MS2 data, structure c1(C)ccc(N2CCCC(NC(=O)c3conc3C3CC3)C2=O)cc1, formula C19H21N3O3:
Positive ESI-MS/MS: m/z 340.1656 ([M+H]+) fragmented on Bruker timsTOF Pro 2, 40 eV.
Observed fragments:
108.045 7 C6H6NO+, 118.066 3 C8H8N+, 120.082 11 C8H10N+, 136.041 4 C7H6NO2+, 160.113 100 C11H14N+, 187.124 2 C12H15N2+, 188.108 4 C12H14NO+
Ion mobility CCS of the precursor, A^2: 183.0
